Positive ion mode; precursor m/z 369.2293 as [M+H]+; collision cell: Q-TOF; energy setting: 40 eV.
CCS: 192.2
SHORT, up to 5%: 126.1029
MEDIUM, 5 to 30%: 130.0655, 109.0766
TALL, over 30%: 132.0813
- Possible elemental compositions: C21H28N4O2 (+2.2 ppm), C20H32O6 (+5.8 ppm), C14H33FN6S2 (+7.6 ppm); 41 CHNOPSFCl formulas within 10 ppm
- Formula: C21H28N4O2
- Notes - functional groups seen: amide; benzene ring; pyrazole
- Annotation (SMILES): Cc1cc(CNC(=O)C2Cc3ccccc3CN2C(=O)CC(C)C)n(C)n1
